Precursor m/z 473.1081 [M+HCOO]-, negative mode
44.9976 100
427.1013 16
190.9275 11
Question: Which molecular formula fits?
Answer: C22H25BrN2O2
Question: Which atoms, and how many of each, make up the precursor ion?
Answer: C23H26BrN2O4-
Question: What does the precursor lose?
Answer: CH2O2 (formic acid from the adduct) to 427.1013
Question: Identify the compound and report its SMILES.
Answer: Cc1ccccc1CNC(=O)C1(C)CCCN(C(=O)c2ccccc2Br)C1
Question: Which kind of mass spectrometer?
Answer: Orbitrap ID-X
Question: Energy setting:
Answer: 20% (normalized)
